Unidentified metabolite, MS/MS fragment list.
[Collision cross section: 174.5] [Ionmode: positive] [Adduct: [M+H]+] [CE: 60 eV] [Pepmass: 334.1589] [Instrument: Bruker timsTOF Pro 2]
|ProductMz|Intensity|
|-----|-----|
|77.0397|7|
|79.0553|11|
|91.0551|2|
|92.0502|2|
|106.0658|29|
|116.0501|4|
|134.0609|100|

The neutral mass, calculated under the [M+H]+ assumption, is 334.1589 - 1.0073 = 333.1516 Da.
Mass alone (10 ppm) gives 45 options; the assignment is C17H23N3O2S, error +1.6 ppm, RDBE 8.
Major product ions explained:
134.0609 C8H8NO+, loss of C9H16N2OS
116.0501 C8H6N+, loss of C9H18N2O2S
106.0658 C7H8N+, loss of C10H16N2O2S
79.0553 C6H7+, loss of C11H17N3O2S
77.0397 C6H5+, loss of C11H19N3O2S; phenyl
Bond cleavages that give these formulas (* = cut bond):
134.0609 *Cc1cccc(C(N)=O)c1
79.0553 *c1cccc(*)c1
77.0397 *c1cccc(*)c1
So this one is 3-{[2-(thiomorpholine-4-carbonyl)pyrrolidin-1-yl]methyl}benzamide, C17H23N3O2S, with SMILES NC(=O)c1cccc(CN2CCCC2C(=O)N2CCSCC2)c1.
